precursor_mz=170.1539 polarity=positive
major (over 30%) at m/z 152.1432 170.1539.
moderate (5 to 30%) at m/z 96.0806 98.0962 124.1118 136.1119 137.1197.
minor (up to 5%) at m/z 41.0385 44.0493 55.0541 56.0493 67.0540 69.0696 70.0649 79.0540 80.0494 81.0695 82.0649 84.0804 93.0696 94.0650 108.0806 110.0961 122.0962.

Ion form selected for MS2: [M+H]+
Give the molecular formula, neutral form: C10H19NO
Product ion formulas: 152.1432 C10H18N+; 137.1197 C9H15N+; 136.1119 C9H14N+; 124.1118 C8H14N+; 98.0962 C6H12N+; 96.0806 C6H10N+; 84.0804 C5H10N+; 55.0541 C4H7+
NEUTRAL_LOSSES: H2O (water) to 152.1432
Classification: Alkaloids and derivatives / Lupin alkaloids
Which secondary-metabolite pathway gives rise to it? Alkaloids; Lysine alkaloids
Name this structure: Lupinine
Structural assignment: OCC1CCCN2CCCCC12
Usual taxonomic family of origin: Fabaceae
Which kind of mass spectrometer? Orbitrap ID-X, MSn scans merged into one pseudo-MS2
Energy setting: merged NCE 20/40/60
